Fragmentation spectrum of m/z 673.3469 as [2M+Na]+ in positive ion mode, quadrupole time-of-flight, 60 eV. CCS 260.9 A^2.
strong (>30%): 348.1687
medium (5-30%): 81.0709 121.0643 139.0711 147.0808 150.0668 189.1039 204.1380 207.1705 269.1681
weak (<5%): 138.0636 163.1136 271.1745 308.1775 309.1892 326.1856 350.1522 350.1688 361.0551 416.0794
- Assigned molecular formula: C19H23N3O2
- Assigned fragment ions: 348.1687 C19H23N3NaO2+, 204.1380 C13H18NO+, 189.1039 C11H13N2O+, 121.0643 C8H9O+, 81.0709 C6H9+
- Proposed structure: COc1ccc(C2CCCCCN2C(=O)c2ccnc(C)n2)cc1
